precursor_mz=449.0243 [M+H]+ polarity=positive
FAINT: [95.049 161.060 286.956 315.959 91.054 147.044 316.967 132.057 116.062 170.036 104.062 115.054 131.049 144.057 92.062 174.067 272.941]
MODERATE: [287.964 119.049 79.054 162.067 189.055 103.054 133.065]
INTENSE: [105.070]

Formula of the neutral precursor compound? C20H17IO4
Groups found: ketone, benzene ring
What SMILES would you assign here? Cc1ccc(C(=O)COc2ccc3c(C)c(C)c(=O)oc3c2I)cc1
MS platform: Orbitrap ID-X
Energy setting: NCE 60%
